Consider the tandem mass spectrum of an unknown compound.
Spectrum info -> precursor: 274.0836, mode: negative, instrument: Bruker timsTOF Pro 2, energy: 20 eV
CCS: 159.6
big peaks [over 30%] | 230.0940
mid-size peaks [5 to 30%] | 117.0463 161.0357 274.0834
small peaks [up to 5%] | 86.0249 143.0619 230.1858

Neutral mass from [M-H]-: 274.0836 + 1.0073 = 275.0909 Da.
My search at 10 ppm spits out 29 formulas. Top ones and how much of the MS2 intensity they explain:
C13H13N3O4 +1.0 ppm, 99%
C6H19ClN5O3P -1.9 ppm, 99%
C10H14FN3O5 -3.2 ppm, 92%
Rather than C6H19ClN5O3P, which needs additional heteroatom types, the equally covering C13H13N3O4 is selected (+1.0 ppm, RDBE 9).
What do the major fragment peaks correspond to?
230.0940 C12H12N3O2-, loss of carbon dioxide (CO2)
117.0463 C7H5N2-, loss of C6H7NO4
Substructure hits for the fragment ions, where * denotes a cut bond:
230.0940 *C1COCCN1C(=O)c1n[nH]c2ccccc12
117.0463 *c1n[nH]c2ccccc12
Formula C13H13N3O4 - structure c1(C(=O)N2CCOCC2C(=O)O)n[nH]c2ccccc12.
